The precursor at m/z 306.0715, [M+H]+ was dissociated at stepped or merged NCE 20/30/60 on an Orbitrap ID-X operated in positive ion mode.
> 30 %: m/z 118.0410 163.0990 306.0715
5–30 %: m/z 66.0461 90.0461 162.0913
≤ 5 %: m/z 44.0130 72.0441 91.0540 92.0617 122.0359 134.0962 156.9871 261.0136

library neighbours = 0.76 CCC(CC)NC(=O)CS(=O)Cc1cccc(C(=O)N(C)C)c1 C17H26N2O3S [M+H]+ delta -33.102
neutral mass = 305.0641
formula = C16H16ClNOS
diagnostic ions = 91.0540 = benzyl/tropylium
name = 4-{[(4-chlorophenyl)sulfanyl]methyl}-N-ethylbenzamide
smiles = CCNC(=O)c1ccc(CSc2ccc(Cl)cc2)cc1
